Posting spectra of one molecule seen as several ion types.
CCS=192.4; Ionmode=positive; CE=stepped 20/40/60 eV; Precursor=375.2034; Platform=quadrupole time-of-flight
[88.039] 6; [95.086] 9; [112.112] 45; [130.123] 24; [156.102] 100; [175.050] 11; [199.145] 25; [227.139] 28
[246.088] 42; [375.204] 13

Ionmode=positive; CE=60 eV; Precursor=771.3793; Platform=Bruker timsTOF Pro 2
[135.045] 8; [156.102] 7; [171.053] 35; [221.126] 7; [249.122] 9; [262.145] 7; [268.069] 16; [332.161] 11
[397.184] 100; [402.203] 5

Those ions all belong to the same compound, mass 374.1961 from 375.2034 as [M+H]+, 374.1950 from 771.3793 as [2M+Na]+.
Formula: C19H26N4O4
Fragments: from the [2M+Na]+ precursor, 397.184 C19H26N4NaO4+, 332.161 C17H22N3O4+, 268.069 C12H11N3NaO3+, 171.053 C8H8N2NaO+, 156.102 C8H14NO2+
Smiles: COc1ccccc1-c1noc(C(C)NC(=O)N2CCC(C(C)O)CC2)n1
